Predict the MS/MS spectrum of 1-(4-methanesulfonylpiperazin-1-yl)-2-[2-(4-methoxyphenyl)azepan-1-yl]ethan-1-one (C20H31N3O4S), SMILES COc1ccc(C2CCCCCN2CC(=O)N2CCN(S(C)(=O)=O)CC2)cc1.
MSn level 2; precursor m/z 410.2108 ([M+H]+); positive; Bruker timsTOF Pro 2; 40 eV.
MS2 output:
121.066 -- 999
145.066 -- 123
159.081 -- 121
165.070 -- 212
187.113 -- 272
218.155 -- 616
410.211 -- 133
CCS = 194.4
